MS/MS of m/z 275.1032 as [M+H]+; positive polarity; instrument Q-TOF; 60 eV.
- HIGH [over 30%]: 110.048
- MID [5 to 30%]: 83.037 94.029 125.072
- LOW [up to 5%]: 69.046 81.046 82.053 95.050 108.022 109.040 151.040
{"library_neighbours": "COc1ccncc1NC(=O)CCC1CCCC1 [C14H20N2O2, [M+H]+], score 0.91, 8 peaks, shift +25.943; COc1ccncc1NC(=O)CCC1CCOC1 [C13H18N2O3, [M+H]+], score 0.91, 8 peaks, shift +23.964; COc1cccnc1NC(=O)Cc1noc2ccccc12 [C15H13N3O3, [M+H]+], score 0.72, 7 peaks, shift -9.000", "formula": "C14H14N2O4", "groups": "amide, phenol, methoxy, benzene ring, pyridine", "smiles": "COc1ccc(C(=O)Nc2cnccc2OC)c(O)c1"}
